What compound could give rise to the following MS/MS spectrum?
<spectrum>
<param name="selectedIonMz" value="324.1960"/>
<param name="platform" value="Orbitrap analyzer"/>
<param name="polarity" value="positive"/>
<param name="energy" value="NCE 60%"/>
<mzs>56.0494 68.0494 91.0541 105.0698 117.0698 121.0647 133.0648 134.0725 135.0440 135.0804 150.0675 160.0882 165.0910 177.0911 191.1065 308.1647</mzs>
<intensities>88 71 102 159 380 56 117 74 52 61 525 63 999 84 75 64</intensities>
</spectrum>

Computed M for [M+H]+: 324.1960 - 1.0073 = 323.1887
Formula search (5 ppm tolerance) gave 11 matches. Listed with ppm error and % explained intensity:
C12H27FN5O2P +0.3 ppm, 30%
C21H25NO2 +0.6 ppm, 100%
C14H25N7S -1.5 ppm, 29%
C11H23F2N7O2 +1.8 ppm, 32%
C18H26FNO3 -2.9 ppm, 98%
Result: C21H25NO2 (+0.6 ppm, RDBE 10). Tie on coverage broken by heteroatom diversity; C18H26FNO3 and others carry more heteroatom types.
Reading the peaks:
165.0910 C10H13O2+, loss of C11H13N
150.0675 C9H10O2+, loss of C12H16N
133.0648 C9H9O+, loss of C12H17NO
117.0698 C9H9+, loss of C12H17NO2
105.0698 C8H9+, loss of C13H17NO2
91.0541 C7H7+, loss of C14H19NO2; benzyl/tropylium
56.0494 C3H6N+, loss of C18H20O2
Structural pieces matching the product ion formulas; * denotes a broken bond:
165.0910 *CCc1cc(OC)c(OC)cc1*
150.0675 *Cc1cc(OC)c(OC)cc1*
91.0541 *C(*)c1ccccc1
The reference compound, COc1cc2c(cc1OC)C1CC(c3ccccc3)CCN1CC2, has the formula C21H25NO2.
